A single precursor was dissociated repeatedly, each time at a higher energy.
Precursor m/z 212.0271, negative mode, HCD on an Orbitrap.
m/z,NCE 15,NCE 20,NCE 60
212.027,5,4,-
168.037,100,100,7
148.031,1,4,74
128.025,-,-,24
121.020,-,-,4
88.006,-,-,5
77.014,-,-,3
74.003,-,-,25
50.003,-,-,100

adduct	[M-H]-
formula	C8H5F2N3O2
smiles	O=C(O)c1c(C(F)F)nc2cnccn12
